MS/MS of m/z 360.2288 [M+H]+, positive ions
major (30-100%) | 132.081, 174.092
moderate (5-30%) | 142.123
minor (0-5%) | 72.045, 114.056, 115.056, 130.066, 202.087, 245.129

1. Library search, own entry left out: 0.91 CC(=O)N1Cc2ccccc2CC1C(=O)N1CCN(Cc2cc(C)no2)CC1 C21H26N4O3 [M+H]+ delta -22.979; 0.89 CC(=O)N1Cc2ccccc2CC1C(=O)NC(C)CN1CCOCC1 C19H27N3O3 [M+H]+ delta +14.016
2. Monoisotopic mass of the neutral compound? 359.2209
3. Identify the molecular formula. C20H29N3O3
4. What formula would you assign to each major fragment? 174.092 C11H12NO+; 142.123 C8H16NO+; 132.081 C9H10N+
5. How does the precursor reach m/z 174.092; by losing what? C9H18N2O2
6. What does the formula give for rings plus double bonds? 8
7. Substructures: amide, tertiary amine, benzene ring, morpholine
8. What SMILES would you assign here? CC(=O)N1Cc2ccccc2CC1C(=O)NCCN1CCOC(C)(C)C1
9. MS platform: Bruker timsTOF Pro 2
10. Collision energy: 40 eV
11. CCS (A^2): 183.6
